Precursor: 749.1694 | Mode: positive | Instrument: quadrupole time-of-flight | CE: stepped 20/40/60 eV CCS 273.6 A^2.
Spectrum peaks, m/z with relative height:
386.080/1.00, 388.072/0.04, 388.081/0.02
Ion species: [2M+Na]+
Determine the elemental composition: C18H19Cl2N3O
What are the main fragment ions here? 386.080 C18H19Cl2N3NaO+
